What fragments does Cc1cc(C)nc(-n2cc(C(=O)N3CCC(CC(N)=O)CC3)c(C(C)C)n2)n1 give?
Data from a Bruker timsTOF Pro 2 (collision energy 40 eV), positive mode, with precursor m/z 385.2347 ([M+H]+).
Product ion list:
175.101	2
215.130	21
225.114	3
243.125	100
Ion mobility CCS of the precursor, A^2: 199.4
